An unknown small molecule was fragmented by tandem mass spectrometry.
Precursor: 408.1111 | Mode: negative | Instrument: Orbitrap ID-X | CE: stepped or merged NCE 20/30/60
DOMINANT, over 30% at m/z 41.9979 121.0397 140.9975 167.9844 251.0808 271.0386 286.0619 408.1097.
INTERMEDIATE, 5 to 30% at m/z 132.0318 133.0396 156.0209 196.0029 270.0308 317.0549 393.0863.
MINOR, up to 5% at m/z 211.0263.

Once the [M-H]- adduct is accounted for, M = 408.1111 + 1.0073 = 409.1184 Da.
Within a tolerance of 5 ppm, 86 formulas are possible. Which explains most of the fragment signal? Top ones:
C16H21ClN7O2P +0.2 ppm, 98%
C11H18F2N9O4P -0.9 ppm, 99%
C12H18ClF2N9O3 -1.3 ppm, 99%
C21H20N3O4P -1.9 ppm, 99%
C22H20ClN3O3 -2.3 ppm, 100%
Fragment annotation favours C22H20ClN3O3, with a -2.3 ppm error and RDBE of 14.
My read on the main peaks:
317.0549 C15H12ClN3O3-, loss of C7H7
251.0808 C15H11N2O2-, loss of C7H8ClNO
167.9844 C7H3ClNO2-, loss of C15H16N2O
133.0396 C7H5N2O-, loss of C15H14ClNO2
132.0318 C7H4N2O-, loss of C15H15ClNO2
121.0397 C6H5N2O-, loss of C16H14ClNO2
41.9979 CNO-, loss of C21H19ClN2O2; cyanate
Note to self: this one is COc1ccc(NC(=O)C(Cc2ccccc2)NC(=O)c2cccnc2)cc1Cl, C22H20ClN3O3.
Mirror-image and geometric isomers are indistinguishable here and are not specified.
